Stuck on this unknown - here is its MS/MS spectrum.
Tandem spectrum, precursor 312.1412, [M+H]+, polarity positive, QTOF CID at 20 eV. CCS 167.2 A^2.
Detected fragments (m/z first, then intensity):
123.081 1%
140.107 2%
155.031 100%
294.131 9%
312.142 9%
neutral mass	311.1333
precursor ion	C16H20F2NO3+
fragments	294.131 C16H18F2NO2+; 155.031 C8H5F2O+
neutral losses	H2O (water) to 294.131
formula	C16H19F2NO3
rdbe	7
groups	carboxylic acid, amide, benzene ring, piperidine, aryl fluoride
smiles	Cc1cc(F)c(C(=O)N2CCCCC2CCC(=O)O)cc1F
